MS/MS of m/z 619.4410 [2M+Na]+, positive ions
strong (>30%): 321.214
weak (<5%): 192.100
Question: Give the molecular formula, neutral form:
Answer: C16H30N2O3
Question: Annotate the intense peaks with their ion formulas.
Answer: 321.214 C16H30N2NaO3+
Question: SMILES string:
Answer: O1CCN(C(=O)NCCCC2CCCCO2)CC1(C)CC
Question: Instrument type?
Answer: Bruker timsTOF Pro 2
Question: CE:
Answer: 60 eV
Question: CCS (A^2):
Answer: 248.0
